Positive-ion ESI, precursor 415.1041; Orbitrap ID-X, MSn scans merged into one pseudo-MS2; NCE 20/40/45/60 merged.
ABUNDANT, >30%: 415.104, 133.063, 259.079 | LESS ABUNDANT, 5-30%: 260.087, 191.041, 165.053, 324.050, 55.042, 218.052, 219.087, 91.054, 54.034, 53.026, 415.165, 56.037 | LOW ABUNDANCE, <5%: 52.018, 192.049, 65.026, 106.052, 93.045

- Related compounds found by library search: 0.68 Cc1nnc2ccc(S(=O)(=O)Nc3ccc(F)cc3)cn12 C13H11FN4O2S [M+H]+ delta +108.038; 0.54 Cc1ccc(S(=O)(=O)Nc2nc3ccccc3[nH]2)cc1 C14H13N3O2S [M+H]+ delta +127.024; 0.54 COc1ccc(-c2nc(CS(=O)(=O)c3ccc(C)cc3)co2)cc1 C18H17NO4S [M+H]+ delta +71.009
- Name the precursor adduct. [M+H]+
- Best-fit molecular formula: C20H16F2N4O2S
- Precursor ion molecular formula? C20H17F2N4O2S+
- List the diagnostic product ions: 91.054 = benzyl/tropylium
- Please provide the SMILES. Cc1nnc2ccc(S(=O)(=O)N(Cc3ccccc3)c3cc(F)cc(F)c3)cn12
